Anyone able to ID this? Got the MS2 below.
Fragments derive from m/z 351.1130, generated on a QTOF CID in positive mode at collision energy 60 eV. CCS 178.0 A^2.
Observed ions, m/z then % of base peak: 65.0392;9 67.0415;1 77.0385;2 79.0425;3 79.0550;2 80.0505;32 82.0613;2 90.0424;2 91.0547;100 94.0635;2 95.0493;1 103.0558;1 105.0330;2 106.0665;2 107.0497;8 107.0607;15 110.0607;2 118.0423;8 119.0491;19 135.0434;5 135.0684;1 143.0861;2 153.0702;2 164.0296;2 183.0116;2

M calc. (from [M+H]+): 351.1130 - 1.0073 = 350.1057 Da
Within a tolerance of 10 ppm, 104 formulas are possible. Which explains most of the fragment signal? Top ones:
C10H13F3N8O3 -1.6 ppm, 99%
C13H12F2N8O2 +1.7 ppm, 99%
C15H18N4O4S +2.4 ppm, 99%
C15H18N4O4S and C10H13F3N8O3 explain the fragments about equally well. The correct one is C15H18N4O4S (+2.4 ppm, RDBE 9).
Given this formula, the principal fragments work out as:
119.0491 C8H7O+, loss of C7H12N4O3S
107.0607 C6H7N2+, loss of C9H12N2O4S
107.0497 C7H7O+, loss of C8H12N4O3S
91.0547 C7H7+, loss of C8H12N4O4S; benzyl/tropylium
80.0505 C5H6N+, loss of C10H13N3O4S
65.0392 C5H5+, loss of C10H14N4O4S
Possible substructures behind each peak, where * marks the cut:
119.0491 *c1cccc2c1OCC2
So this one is 4-[(3S,4S)-1-(2,3-dihydro-1-benzofuran-7-sulfonyl)-4-methoxypyrrolidin-3-yl]-1H-1,2,3-triazole, C15H18N4O4S, with SMILES COC1CN(S(=O)(=O)c2cccc3c2OCC3)CC1c1c[nH]nn1.
